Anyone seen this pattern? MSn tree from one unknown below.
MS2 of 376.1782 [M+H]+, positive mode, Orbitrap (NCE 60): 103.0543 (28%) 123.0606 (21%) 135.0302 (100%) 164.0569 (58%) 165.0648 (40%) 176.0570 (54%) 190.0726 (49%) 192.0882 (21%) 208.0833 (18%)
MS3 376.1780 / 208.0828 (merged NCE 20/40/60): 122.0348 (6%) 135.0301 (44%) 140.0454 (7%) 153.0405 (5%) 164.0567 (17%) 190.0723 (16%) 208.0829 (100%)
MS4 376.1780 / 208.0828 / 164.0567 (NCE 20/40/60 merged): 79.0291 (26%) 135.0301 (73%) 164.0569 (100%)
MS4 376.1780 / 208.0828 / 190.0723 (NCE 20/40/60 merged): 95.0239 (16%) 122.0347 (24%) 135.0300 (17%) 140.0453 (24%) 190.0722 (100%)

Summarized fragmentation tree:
C18H23FN5O3+, minus C10H13FO gives C8H10N5O2+, minus C2H4O gives C6H6N5O+
C18H23FN5O3+, minus C10H13FO gives C8H10N5O2+, minus H2O gives C8H8N5O+
Formula	C18H22FN5O3
Smiles	n1c(NCC(O)COc2ccc(F)cc2)[nH]c(=O)c2cnn(C(C)(C)C)c12
